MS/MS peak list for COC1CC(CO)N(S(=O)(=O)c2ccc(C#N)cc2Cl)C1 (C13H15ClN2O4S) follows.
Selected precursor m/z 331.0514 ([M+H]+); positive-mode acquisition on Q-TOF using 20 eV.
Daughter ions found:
intense (over 30%) at m/z 113.084 [C6H11NO+], 281.015 [C12H10ClN2O2S+].
moderate (5 to 30%) at m/z 313.041 [C13H14ClN2O3S+], 128.071 [C6H10NO2+], 98.060 [C5H8NO+], 199.957 [C7H3ClNO2S+], 80.050 [C5H6N+], 99.068 [C5H9NO+].
faint (up to 5%) at m/z 68.050 [C4H6N+], 82.066 [C5H8N+], 83.074 [C5H9N+], 228.986, 331.051 [C13H16ClN2O4S+], 254.999 [C10H8ClN2O2S+], 299.025 [C12H12ClN2O3S+].
CCS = 167.3
